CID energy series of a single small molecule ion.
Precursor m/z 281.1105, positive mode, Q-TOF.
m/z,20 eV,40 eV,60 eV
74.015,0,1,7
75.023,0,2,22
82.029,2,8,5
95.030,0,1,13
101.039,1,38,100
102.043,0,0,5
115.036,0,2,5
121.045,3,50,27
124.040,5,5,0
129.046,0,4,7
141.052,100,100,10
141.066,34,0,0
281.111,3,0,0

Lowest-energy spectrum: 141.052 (C8H7F2+) on top. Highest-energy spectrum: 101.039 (C8H5+) on top.
Which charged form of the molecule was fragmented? [M+H]+. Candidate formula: C14H14F2N2O2. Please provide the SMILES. n1oc(C)c(C(=O)NC(C)c2ccc(F)cc2F)c1C.
